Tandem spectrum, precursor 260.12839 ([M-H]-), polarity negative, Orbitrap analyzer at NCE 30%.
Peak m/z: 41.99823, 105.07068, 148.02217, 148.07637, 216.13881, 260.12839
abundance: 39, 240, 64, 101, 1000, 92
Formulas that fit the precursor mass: C13H21F2NS (-2.3 ppm), C8H16FN7O2 (+2.7 ppm), C15H19NO3 (-3.2 ppm); 6 CHNOPSFCl formulas within 5 ppm. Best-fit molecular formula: C15H19NO3. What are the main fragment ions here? 216.13881 C14H18NO-; 148.07637 C9H10NO-; 105.07068 C8H9-. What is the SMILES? Cc1cccc(C)c1C(=O)N1CCCC(C(=O)O)C1.
